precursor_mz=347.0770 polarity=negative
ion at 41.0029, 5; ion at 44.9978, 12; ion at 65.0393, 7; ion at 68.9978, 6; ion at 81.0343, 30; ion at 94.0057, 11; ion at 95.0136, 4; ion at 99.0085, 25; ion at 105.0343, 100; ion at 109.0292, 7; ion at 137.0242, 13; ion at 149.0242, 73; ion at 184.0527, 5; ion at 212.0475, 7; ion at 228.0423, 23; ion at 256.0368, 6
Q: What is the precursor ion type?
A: [M-H]-
Q: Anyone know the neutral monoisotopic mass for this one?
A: 348.0845
Q: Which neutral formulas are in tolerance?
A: C17H16O8 (-0.7 ppm), C13H21ClN4OS2 (-0.7 ppm), C11H25O6PS2 (+3.6 ppm), C14H16N6OS2 (+4.5 ppm); 58 CHNOPSFCl formulas within 5 ppm
Q: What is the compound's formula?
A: C17H16O8
Q: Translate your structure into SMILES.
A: COC(=O)c1c(O)cc(C)cc1Oc1c(OC)cc(O)cc1C(=O)O
Q: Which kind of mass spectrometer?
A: Orbitrap ID-X
Q: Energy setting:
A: NCE 60%
